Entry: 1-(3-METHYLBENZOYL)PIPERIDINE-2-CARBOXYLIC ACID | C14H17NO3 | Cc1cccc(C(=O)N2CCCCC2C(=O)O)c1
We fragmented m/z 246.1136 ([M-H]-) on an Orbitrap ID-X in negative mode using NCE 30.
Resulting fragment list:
-----
91.0548, 25
110.0607, 42
198.0917, 22
200.1074, 100
202.0867, 7
202.1229, 13
214.0866, 8
246.1128, 34
-----
